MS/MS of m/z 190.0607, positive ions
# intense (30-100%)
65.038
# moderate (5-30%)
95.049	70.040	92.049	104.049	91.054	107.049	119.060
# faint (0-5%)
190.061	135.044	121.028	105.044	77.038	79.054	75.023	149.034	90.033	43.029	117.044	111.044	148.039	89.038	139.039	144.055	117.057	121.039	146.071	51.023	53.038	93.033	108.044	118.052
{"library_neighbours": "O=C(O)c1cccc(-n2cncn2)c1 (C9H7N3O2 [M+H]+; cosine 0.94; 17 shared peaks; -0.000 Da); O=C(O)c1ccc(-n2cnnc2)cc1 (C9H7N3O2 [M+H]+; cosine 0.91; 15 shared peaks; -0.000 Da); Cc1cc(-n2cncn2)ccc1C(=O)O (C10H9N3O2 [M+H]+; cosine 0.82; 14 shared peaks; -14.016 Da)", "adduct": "[M+H]+", "neutral_mass": "189.0538", "formula": "C9H7N3O2", "fragments": "107.049 C7H7O+; 95.049 C6H7O+; 70.040 C2H4N3+", "smiles": "O=C(O)c1ccc(-n2cncn2)cc1", "name": "4-(1H-1,2,4-Triazol-1-yl)benzoic Acid", "instrument": "Orbitrap ID-X", "collision_energy": "NCE 60"}
